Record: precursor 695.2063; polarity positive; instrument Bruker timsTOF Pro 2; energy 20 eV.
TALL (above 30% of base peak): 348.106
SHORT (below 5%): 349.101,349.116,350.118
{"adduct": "[2M+H]+", "formula": "C15H16F3NO5"}
